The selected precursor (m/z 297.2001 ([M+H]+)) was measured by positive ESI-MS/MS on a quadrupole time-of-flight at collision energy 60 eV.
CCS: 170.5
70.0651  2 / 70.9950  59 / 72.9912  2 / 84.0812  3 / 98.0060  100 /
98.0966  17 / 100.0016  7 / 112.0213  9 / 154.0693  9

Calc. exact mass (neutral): 296.1922. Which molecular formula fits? C16H28N2OS. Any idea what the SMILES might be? CC(O)CC1CCCCN1Cc1csc(C(C)(C)C)n1.
